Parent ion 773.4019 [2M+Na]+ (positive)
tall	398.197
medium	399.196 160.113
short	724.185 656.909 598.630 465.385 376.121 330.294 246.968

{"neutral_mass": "375.2059", "formula": "C22H25N5O", "precursor_ion": "C44H50N10NaO2+", "fragments": "160.113 C11H14N+", "smiles": "Cc1c(C(=O)N(C)Cc2ccccc2N2CCCC2)cnn1-c1ccccn1", "instrument": "Bruker timsTOF Pro 2", "collision_energy": "60 eV", "ccs": "277.1"}
